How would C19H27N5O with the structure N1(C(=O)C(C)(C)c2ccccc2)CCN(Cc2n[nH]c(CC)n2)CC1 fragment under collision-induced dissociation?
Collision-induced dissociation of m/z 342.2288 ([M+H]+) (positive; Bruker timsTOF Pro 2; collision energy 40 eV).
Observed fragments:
m/z          intensità    assegnazione
--------------------------------------
84.069       3            C4H8N2+
91.055       41
99.093       9            C5H11N2+
119.086      100          C9H11+
196.156      10           C9H18N5+
245.165      4            C15H21N2O+
